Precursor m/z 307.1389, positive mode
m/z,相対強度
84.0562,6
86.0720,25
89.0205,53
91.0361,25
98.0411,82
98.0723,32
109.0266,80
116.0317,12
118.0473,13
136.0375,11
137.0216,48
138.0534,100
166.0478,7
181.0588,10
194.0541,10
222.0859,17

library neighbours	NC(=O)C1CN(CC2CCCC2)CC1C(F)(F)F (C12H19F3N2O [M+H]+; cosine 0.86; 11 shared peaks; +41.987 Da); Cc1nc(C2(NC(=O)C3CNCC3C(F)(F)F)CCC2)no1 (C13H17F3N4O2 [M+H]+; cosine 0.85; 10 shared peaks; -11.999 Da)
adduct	[M+H]+
neutral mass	306.1304
formula	C12H17F3N4O2
fragments	138.0534 C5H7F3N+; 109.0266 C4H4F3+; 89.0205 C4H3F2+
rdbe	5
smiles	CCc1nc(CCNC(=O)C2CNCC2C(F)(F)F)no1
instrument	Bruker timsTOF Pro 2
collision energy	60 eV
